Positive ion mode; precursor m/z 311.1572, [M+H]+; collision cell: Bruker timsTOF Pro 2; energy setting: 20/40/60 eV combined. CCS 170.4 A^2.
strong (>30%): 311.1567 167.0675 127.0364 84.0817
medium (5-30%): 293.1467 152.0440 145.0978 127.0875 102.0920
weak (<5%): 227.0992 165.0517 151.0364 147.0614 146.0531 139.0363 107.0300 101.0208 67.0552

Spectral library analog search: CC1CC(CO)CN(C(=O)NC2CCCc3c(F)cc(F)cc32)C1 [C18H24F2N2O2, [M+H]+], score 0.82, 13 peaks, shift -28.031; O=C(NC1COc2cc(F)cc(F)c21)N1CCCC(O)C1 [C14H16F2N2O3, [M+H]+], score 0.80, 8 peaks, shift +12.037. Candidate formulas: C16H20F2N2O2 (+2.1 ppm), C12H27N2O3PS (+6.2 ppm), C10H23ClN6O3 (-6.7 ppm); 28 CHNOPSFCl formulas within 10 ppm. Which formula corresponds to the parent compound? C16H20F2N2O2. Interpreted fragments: 293.1467 C16H19F2N2O+; 167.0675 C10H9F2+; 127.0875 C6H11N2O+; 127.0364 C7H5F2+; 84.0817 C5H10N+. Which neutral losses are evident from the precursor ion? H2O (water) to 293.1467. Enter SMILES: O=C(NC1CCCc2c(F)cc(F)cc21)NC1CCCC1O.
